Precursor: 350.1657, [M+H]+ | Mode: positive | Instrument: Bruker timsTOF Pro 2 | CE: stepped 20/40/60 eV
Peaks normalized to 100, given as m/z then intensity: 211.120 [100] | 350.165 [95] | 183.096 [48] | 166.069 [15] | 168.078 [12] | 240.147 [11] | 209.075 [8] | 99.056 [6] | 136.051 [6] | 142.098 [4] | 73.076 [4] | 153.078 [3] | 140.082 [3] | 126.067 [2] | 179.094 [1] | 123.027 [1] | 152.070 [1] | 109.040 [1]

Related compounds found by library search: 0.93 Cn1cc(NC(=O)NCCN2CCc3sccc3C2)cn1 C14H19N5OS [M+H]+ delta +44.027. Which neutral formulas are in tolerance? C11H26F3N5S2 (+0.7 ppm), C17H29Cl2NO2 (+2.5 ppm), C16H23N5O2S (+3.4 ppm), C13H27N5O2S2 (-6.3 ppm); 50 CHNOPSFCl formulas within 10 ppm. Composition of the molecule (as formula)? C16H23N5O2S. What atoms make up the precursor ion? C16H24N5O2S+. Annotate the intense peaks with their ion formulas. 211.120 C9H15N4O2+; 183.096 C9H15N2S+; 166.069 C9H12NS+. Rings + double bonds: 8. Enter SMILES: COCCn1cc(NC(=O)NCCN2CCc3sccc3C2)cn1. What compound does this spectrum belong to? 3-[1-(2-methoxyethyl)-1H-pyrazol-4-yl]-1-(2-{4H,5H,6H,7H-thieno[3,2-c]pyridin-5-yl}ethyl)urea.
